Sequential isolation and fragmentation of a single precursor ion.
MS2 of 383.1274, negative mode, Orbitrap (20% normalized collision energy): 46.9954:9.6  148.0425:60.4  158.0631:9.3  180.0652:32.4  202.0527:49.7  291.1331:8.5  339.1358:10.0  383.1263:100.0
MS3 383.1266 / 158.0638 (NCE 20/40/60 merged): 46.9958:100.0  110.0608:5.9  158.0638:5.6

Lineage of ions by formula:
C17H23N2O6S-, minus C10H11NO5 gives C7H12NOS-
1. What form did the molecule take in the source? [M-H]-
2. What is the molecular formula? C17H24N2O6S
3. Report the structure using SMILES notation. COc1ccc(C(=O)NCCC(=O)NC(CCSC)C(=O)O)cc1OC
4. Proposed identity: N-((3,4-dimethoxyphenyl)carbonyl)-beta-alanylmethionine
